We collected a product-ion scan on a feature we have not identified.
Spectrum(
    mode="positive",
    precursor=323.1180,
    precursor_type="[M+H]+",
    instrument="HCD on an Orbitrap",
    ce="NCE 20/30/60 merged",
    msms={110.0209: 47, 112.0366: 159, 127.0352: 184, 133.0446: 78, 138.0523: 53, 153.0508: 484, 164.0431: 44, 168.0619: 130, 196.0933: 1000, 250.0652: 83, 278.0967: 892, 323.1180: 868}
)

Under [M+H]+, neutral M equals 323.1180 - 1.0073 = 322.1107 Da.
Of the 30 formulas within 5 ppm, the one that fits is C14H15F5N2O (+0.8 ppm, RDBE 6).
With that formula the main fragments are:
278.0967 C13H13F5N+, loss of formamide (or NH3 + CO) (CH3NO)
196.0933 C11H12F2N+, loss of C3H4F3NO
153.0508 C9H7F2+, loss of C5H9F3N2O
127.0352 C7H5F2+, loss of C7H11F3N2O
112.0366 C3H5F3N+, loss of C11H11F2NO
Fragment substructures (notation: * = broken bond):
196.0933 *CC(CCC(*)N)c1cccc(F)c1F
127.0352 *C(*)c1cccc(F)c1F
112.0366 *CN(*)CC(F)(F)F
Hence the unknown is NC1CCC(c2cccc(F)c2F)CN(CC(F)(F)F)C1=O, corresponding to C14H15F5N2O.
